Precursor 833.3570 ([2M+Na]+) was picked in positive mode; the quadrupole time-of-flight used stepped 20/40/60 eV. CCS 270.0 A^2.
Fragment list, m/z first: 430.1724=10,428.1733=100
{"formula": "C19H27N5O3S", "precursor_ion": "C38H54N10NaO6S2+", "rdbe": "9"}
